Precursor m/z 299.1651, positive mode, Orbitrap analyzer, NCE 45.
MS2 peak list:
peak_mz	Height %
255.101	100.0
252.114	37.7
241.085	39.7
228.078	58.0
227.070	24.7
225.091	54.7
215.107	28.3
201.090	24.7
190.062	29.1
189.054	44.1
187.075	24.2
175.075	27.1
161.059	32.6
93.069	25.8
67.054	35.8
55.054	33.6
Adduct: [M+H-H2O]+
Formula: C19H24O4
Smiles: CCC(C)C=C(C)C=CC(=O)Cc1cc(O)c(C)c(O)c1C=O
Name: 6-[(3E,5E,7S)-5,7-dimethyl-2-oxonona-3,5-dienyl]-2,4-dihydroxy-3-methylbenzaldehyde
